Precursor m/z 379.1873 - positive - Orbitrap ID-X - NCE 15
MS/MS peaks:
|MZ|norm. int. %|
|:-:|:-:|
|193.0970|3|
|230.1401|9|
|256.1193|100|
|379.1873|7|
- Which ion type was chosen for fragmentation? [M+H]+
- Which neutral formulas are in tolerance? C20H22N6O2 (-1.1 ppm), C22H25F3O2 (-1.7 ppm), C18H32FO3PS (+1.7 ppm), C13H27F4N4O2P (-2.0 ppm); 45 CHNOPSFCl formulas within 5 ppm
- Based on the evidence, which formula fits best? C20H22N6O2
- MS2 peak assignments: 256.1193 C13H14N5O+, 230.1401 C12H16N5+
- Propose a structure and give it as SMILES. COc1ccccc1NC(=O)NCCn1nc(-c2cnccn2)cc1C1CC1
